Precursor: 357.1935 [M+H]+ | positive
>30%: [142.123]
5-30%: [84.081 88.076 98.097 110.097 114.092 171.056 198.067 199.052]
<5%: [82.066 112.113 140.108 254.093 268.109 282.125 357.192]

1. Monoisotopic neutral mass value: 356.1848
2. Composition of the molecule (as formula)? C19H24N4O3
3. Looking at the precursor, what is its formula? C19H25N4O3+
4. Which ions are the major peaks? 199.052 C11H7N2O2+, 198.067 C11H8N3O+, 171.056 C10H7N2O+, 142.123 C8H16NO+, 114.092 C6H12NO+, 110.097 C7H12N+, 88.076 C4H10NO+, 84.081 C5H10N+
5. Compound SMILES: COCCN1CCC(NC(=O)c2cnc(Oc3ccccc3)cn2)CC1
6. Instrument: Bruker timsTOF Pro 2
7. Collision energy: 40 eV
8. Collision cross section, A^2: 193.4
